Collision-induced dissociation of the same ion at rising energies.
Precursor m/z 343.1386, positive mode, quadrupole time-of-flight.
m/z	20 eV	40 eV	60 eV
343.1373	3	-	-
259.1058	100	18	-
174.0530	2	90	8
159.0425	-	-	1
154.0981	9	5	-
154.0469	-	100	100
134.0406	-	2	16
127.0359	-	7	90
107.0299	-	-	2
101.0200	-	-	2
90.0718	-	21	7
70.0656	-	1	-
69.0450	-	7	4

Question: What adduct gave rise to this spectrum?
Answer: [M+H]+
Question: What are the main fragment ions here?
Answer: 259.1058 C12H14F3N2O+, 174.0530 C8H7F3N+, 127.0359 C7H5F2+
Question: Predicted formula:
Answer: C15H17F3N4O2
Question: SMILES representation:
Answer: CCN(CC(=O)Nc1ccccc1C(F)(F)F)Cc1nc(C)no1
